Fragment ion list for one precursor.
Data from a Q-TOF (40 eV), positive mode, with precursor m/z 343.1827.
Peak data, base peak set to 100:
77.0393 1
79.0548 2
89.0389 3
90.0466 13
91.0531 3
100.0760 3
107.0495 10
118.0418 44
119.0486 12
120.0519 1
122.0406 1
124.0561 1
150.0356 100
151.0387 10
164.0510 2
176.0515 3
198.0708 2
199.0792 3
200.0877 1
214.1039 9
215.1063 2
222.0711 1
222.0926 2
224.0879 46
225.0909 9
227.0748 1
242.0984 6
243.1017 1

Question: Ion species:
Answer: [M+H]+
Question: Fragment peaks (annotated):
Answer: 224.0879 C15H11FN+, 150.0356 C8H5FNO+, 118.0418 C8H6O+
Question: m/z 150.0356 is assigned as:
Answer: C8H5FNO+
Question: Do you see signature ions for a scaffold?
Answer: 100.0760 = methylene-morpholinium
Question: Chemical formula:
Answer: C20H23FN2O2
Question: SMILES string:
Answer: c1cc(F)cc(NC(=O)c2ccc(CN3CCOC(C)C3)cc2)c1C
